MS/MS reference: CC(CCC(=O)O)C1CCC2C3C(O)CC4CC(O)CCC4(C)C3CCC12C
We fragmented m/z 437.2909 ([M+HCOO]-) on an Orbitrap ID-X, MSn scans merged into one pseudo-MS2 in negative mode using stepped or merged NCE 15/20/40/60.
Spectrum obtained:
large (over 30%) | 391.284 [C24H39O4-]
medium (5 to 30%) | 44.998 [CHO2-] / 437.289
